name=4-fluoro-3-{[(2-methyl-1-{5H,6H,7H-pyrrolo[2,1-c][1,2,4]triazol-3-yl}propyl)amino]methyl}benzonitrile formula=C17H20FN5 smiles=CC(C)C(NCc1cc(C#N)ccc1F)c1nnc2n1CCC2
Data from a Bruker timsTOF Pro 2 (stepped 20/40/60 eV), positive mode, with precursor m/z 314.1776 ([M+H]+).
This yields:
82.040,6.4 "C3H4N3+" / 107.029,4.3 "C7H4F+" / 110.072,100.0 "C5H8N3+" / 134.041,35.1 "C8H5FN+" / 205.114,17.0 "C12H14FN2+" / 314.177,3.8 "C17H21FN5+"
